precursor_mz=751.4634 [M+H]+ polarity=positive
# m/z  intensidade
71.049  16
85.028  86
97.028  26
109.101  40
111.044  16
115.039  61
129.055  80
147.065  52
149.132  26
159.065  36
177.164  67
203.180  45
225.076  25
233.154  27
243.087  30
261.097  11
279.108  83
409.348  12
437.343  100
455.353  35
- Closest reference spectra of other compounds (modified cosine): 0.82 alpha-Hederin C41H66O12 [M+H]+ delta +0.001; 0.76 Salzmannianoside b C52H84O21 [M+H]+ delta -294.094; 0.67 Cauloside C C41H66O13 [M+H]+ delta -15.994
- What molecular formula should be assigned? C41H66O12
- Write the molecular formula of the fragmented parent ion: C41H67O12+
- Assign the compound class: Triterpenoids
- NPClassifier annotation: Terpenoids / Triterpenoids / Lupane triterpenoids
- Propose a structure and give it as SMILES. C=C(C)C1CCC2(C(=O)O)CCC3(C)C(CCC4C5(C)CCC(OC6OCC(O)C(O)C6OC6OC(C)C(O)C(O)C6O)C(C)(CO)C5CCC43C)C12
- Name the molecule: Pulchinenoside A
- Taxonomic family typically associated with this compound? Ranunculaceae
- Instrument: Orbitrap ID-X
- Collision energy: NCE 15
